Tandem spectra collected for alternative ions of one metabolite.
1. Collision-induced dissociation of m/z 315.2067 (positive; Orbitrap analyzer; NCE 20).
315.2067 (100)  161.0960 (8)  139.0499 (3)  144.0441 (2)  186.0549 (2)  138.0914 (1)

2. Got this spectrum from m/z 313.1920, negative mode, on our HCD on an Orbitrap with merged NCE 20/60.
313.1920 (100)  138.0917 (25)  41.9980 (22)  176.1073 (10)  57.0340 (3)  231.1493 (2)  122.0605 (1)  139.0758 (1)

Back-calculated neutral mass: 314.1994 from 315.2067 as [M+H]+; 314.1993 from 313.1920 as [M-H]-.
1. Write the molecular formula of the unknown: C19H26N2O2
2. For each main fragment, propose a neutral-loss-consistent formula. from the [M-H]- precursor, 176.1073 C11H14NO-; 138.0917 C8H12NO-; 41.9980 CNO-
3. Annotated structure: CC1(C)CC(=O)C=C(NNC(=O)c2ccc(C(C)(C)C)cc2)C1
4. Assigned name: 4-tert-butyl-N'-(5,5-dimethyl-3-oxo-1-cyclohexen-1-yl)benzohydrazide
